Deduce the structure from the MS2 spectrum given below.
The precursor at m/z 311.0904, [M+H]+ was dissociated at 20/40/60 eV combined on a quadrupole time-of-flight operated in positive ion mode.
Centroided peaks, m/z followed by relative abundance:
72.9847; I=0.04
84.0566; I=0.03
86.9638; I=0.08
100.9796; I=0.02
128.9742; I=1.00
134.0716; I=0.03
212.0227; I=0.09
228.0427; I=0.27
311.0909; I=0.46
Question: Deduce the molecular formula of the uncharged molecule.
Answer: C13H15ClN4O3
Question: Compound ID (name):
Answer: 3-[(2S,4R)-1-(2-chlorofuran-3-carbonyl)-4-methoxypyrrolidin-2-yl]-4-methyl-4H-1,2,4-triazole
Question: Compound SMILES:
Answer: n1ncn(C)c1C1CC(OC)CN1C(=O)c1ccoc1Cl
